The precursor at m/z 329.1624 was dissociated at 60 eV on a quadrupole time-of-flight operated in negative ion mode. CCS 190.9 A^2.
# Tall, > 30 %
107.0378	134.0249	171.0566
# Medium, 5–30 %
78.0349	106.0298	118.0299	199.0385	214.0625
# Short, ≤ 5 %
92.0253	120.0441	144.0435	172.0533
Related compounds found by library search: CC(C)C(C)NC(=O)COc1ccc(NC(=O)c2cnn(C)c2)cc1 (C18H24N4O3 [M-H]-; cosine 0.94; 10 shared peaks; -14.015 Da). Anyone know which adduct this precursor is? [M-H]-. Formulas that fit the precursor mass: C17H22N4O3 (+1.5 ppm), C16H27ClN2O3 (-4.1 ppm), C10H19FN10O2 (+6.1 ppm), C12H28F2N4S2 (-8.1 ppm), C10H27N4O6P (+8.6 ppm); 39 CHNOPSFCl formulas within 10 ppm. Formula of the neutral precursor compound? C17H22N4O3. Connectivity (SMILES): CC(C)CNC(=O)COc1ccc(NC(=O)c2cnn(C)c2)cc1.
